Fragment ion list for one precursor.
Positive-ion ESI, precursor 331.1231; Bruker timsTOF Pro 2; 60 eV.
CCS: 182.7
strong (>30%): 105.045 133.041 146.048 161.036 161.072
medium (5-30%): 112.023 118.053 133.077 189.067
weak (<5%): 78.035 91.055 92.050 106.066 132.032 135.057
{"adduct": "[M+H]+", "neutral_mass": "330.1150", "fragments": "161.036 C8H5N2O2+; 133.041 C7H5N2O+; 105.045 C6H5N2+", "formula": "C16H18N4O2S", "rdbe": "10", "name": "1-ethyl-N-methyl-2-oxo-N-[2-(1,3-thiazol-2-yl)ethyl]-2,3-dihydro-1H-1,3-benzodiazole-5-carboxamide", "smiles": "CCn1c(=O)[nH]c2cc(C(=O)N(C)CCc3nccs3)ccc21"}
